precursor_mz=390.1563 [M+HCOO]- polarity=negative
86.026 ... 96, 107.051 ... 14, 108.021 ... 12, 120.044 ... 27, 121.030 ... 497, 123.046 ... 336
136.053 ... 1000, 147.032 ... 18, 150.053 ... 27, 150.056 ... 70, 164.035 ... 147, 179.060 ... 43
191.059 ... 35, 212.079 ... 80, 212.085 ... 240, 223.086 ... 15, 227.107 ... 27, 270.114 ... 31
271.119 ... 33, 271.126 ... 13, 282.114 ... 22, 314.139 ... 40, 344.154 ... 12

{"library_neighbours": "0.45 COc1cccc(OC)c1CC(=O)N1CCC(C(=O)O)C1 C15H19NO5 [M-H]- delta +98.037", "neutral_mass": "345.1576", "formula": "C19H23NO5", "smiles": "COc1cc(CNC(=O)C(C)(O)CO)ccc1OCc1ccccc1", "instrument": "Bruker timsTOF Pro 2", "collision_energy": "40 eV", "ccs": "195.5"}
